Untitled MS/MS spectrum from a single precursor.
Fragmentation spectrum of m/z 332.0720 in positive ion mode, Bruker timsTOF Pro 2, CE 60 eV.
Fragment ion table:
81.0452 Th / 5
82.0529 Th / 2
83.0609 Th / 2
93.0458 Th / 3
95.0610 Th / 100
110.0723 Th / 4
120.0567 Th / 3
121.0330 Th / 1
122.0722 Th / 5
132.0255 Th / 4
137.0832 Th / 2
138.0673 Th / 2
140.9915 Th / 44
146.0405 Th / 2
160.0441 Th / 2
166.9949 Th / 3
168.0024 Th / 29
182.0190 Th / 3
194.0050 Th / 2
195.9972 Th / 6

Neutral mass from [M+H]+: 332.0720 - 1.0073 = 331.0647 Da.
Formula: C15H11ClFN5O, +3.3 ppm, RDBE 12 (one of 79 candidates at 10 ppm).
Interpreting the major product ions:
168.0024 C8H4ClFN+, loss of C7H8N4O
132.0255 C8H3FN+, loss of C7H9ClN4O
81.0452 C4H5N2+, loss of C11H7ClFN3O
Which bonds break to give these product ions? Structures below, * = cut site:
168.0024 *c1[nH]c2ccc(F)cc2c1Cl
132.0255 *c1[nH]c2ccc(F)cc2c1*
81.0452 *c1ccnn1C
What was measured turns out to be Cn1nccc1Cc1noc(-c2[nH]c3ccc(F)cc3c2Cl)n1, i.e. C15H11ClFN5O.
